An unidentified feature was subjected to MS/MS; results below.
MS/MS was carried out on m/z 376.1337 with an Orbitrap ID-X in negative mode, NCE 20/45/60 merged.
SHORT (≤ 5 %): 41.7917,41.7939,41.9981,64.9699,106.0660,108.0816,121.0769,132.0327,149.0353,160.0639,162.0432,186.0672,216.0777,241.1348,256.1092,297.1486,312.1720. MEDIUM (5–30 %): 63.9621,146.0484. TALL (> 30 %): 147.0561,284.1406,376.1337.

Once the [M-H]- adduct is accounted for, M = 376.1337 + 1.0073 = 377.1410 Da.
5 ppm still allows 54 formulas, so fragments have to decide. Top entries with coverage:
C18H23N3O4S +0.1 ppm, 97%
C11H23N9O2S2 -1.7 ppm, 94%
C13H24ClN7O2S +2.4 ppm, 93%
C12H24N7O3PS +2.9 ppm, 95%
Coverage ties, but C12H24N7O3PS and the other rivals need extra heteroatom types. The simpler C18H23N3O4S is right (+0.1 ppm; RDBE 9).
Assigned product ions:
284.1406 C16H18N3O2-, loss of C2H4O2S
147.0561 C8H7N2O-, loss of C10H15NO3S
146.0484 C8H6N2O-, loss of C10H16NO3S
63.9621 O2S-, loss of C18H22N3O2
41.9981 CNO-, loss of C17H22N2O3S; cyanate
Formula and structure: C18H23N3O4S; Cn1c(=O)[nH]c2ccc(C(=O)N3CCS(=O)(=O)C4(CCCCC4)C3)cc21
